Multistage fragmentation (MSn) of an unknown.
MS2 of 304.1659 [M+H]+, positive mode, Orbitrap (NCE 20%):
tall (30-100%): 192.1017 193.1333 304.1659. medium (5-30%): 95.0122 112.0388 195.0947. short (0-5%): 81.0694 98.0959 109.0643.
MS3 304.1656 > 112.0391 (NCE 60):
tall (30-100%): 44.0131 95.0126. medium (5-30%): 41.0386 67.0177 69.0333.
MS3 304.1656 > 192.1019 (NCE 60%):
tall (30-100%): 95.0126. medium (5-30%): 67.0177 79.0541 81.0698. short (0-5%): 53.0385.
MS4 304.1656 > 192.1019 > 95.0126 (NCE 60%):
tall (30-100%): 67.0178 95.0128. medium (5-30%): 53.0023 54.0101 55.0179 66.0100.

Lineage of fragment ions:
C16H22N3O3+ -(C11H16N2O)-> C5H6NO2+
C16H22N3O3+ -(C5H8N2O)-> C11H14NO2+ -(C6H11N)-> C5H3O2+
Formula	C16H21N3O3
Smiles	CC(C)c1noc(C2(NC(=O)c3ccoc3)CCCCC2)n1
Name	N-{1-[3-(PROPAN-2-YL)-1,2,4-OXADIAZOL-5-YL]CYCLOHEXYL}FURAN-3-CARBOXAMIDE
